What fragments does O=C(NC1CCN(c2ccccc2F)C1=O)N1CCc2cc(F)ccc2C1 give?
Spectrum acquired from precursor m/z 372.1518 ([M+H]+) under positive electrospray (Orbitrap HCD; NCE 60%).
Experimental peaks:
115.054; 0.12 <C9H7+> | 122.040; 0.35 <C7H5FN+> | 123.060; 0.09 <C8H8F+> | 124.055; 0.32 <C7H7FN+> | 132.080; 0.06 <C9H10N+>
133.044; 0.10 <C9H6F+> | 135.060; 0.53 <C9H8F+> | 150.071; 0.26 <C9H9FN+> | 152.087; 0.33 <C9H11FN+> | 160.055; 0.69 <C10H7FN+>
178.066; 1.00 <C10H9FNO+> | 193.077; 0.12 <C10H10FN2O+>
